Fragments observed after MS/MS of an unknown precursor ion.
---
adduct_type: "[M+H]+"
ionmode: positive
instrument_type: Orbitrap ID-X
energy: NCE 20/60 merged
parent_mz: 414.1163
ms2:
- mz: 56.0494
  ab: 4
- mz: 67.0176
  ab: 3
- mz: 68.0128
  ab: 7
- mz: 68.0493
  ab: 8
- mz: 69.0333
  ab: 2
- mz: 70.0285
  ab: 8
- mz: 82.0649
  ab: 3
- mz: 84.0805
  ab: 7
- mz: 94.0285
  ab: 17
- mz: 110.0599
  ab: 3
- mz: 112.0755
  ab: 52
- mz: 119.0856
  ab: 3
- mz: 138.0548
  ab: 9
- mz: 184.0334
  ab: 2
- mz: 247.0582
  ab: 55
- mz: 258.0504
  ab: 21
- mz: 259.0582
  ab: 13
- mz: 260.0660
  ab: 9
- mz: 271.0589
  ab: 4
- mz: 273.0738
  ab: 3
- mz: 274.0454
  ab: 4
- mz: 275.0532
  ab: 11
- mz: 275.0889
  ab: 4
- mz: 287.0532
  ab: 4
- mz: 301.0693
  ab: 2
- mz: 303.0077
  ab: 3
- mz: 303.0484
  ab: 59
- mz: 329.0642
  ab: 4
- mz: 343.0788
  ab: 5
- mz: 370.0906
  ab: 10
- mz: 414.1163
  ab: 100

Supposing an [M+H]+ ion, M works out to 414.1163 - 1.0073 = 413.1090 Da.
Formula: C25H19NO3S, +1.1 ppm, RDBE 17 (one of 96 candidates at 5 ppm).
Fragment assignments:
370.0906 C23H16NO2S+, loss of C2H4O
329.0642 C21H13O2S+, loss of C4H7NO
70.0285 C3H4NO+, loss of C22H16O2S
68.0493 C4H6N+, loss of C21H14O3S
56.0494 C3H6N+, loss of C22H14O3S
Structural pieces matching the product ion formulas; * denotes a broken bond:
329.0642 *c1cc(=O)c2cccc(-c3cccc4c3sc3ccccc34)c2o1
With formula C25H19NO3S, the structure that explains the spectrum is O=c1cc(N2CCOCC2)oc2c(-c3cccc4c3sc3ccccc34)cccc12.
Closely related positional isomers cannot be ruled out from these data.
